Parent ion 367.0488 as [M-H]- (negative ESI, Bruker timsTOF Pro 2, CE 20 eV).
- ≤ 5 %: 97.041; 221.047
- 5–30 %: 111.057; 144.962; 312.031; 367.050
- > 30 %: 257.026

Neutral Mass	368.0555
Precursor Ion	C14H13Cl2N6O2-
Fragments	257.026 C11H11Cl2N2O-, 144.962 C6H3Cl2-, 111.057 C5H7N2O-
Formula	C14H14Cl2N6O2
Rdbe	10
Groups	amide; benzene ring; piperazine; aryl chloride
Smiles	c1nnnn1CC(=O)N1CCN(C(=O)c2ccc(Cl)cc2Cl)CC1
Name	1-[4-(2,4-dichlorobenzoyl)piperazin-1-yl]-2-(1H-1,2,3,4-tetrazol-1-yl)ethan-1-one
